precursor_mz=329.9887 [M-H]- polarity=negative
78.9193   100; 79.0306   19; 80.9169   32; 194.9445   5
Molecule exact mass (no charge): 330.9956. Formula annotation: C14H10BrN3O2. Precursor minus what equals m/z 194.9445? C6H5N3O. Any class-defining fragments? 78.9193 = bromide. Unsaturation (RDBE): 11. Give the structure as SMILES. O=C(NCc1cncnc1)c1cc2cc(Br)ccc2o1. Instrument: Bruker timsTOF Pro 2. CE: 60 eV. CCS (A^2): 170.3.
